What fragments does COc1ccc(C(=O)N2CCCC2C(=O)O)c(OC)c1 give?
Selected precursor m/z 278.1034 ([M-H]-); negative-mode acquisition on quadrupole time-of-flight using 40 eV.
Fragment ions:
159.032|100.0 C9H5NO2-
187.063|33.9
174.057|19.2 C10H8NO2-
92.026|18.9 C6H4O-
189.044|14.1 C10H7NO3-
186.057|8.6 C11H8NO2-
148.015|6.0
202.052|5.8 C11H8NO3-
186.052|5.7
172.078|4.6 C11H10NO-
217.077|3.8 C12H11NO3-
